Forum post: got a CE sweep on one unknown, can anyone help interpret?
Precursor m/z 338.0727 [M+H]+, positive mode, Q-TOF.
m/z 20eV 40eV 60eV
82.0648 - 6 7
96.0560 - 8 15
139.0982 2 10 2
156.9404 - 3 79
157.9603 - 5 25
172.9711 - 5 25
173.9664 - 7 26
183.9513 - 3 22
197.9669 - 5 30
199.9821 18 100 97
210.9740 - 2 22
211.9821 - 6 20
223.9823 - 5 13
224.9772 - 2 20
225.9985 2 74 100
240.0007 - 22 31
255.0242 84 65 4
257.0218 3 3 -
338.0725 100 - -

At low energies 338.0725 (C12H17BrN7+) dominates the spectrum; 225.9985 (C8H9BrN3+) does so at high energies.
- Peak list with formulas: 255.0242 C9H12BrN4+; 240.0007 C8H9BrN4+; 225.9985 C8H9BrN3+; 224.9772 C7H6BrN4+; 223.9823 C8H7BrN3+; 211.9821 C7H7BrN3+; 210.9740 C7H6BrN3+; 199.9821 C6H7BrN3+
- Predicted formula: C12H16BrN7
- Proposed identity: 5-bromo-2-{4-[(5-methyl-1H-1,2,4-triazol-3-yl)methyl]piperazin-1-yl}pyrimidine
- Annotation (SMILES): Cc1nc(CN2CCN(c3ncc(Br)cn3)CC2)n[nH]1
